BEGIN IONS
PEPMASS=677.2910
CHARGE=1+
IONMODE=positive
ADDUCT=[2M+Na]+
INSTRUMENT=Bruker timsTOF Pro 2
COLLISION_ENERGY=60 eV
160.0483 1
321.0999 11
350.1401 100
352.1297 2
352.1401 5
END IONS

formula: C16H25NO4S
fragments: 350.1401 C16H25NNaO4S+
